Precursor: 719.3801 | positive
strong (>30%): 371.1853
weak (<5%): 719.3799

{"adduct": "[2M+Na]+", "neutral_mass": "348.1950", "formula": "C21H24N4O", "fragments": "371.1853 C21H24N4NaO+", "instrument": "Bruker timsTOF Pro 2", "collision_energy": "20 eV", "ccs": "280.4"}
